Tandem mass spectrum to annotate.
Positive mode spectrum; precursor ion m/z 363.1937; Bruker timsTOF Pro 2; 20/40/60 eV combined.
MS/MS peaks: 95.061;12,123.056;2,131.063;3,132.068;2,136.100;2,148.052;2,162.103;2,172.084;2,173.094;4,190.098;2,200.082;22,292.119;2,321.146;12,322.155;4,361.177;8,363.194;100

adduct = [M+H]+
formula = C20H22N6O
smiles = Cc1cc(C)n(-c2ccc(C(=O)Nc3ccc(N4CCCC4)nc3)cn2)n1
